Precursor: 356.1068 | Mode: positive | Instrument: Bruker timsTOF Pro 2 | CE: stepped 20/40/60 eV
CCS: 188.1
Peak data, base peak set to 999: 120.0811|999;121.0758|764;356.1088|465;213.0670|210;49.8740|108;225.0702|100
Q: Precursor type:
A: [M+H]+
Q: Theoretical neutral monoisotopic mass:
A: 355.0991
Q: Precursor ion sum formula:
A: C18H18N3O3S+
Q: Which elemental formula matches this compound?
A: C18H17N3O3S
Q: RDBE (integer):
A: 12
Q: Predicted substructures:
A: amide; aniline nitrogen; nitrile; sulfonamide; benzene ring
Q: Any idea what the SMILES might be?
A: N#Cc1ccc(CC(=O)Nc2cccc(N3CCCS3(=O)=O)c2)cc1
